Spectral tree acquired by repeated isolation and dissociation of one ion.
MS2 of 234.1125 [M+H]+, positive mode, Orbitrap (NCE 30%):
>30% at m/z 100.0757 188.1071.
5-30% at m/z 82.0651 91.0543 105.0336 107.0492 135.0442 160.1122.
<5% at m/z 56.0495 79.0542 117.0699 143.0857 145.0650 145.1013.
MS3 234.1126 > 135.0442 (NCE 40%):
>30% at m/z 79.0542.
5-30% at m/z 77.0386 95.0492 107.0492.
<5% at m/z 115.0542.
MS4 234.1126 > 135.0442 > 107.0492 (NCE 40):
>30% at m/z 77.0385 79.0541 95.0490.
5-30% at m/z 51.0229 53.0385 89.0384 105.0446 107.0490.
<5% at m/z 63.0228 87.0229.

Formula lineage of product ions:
C13H16NO3+ -(C5H9NO)-> C8H7O2+ -(CO)-> C7H7O+
Neutral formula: C13H15NO3
Molecular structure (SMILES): O=C(O)C(c1ccccc1)N1CCCCC1=O
Record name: 2-(2-oxopiperidin-1-yl)-2-phenylacetic acid
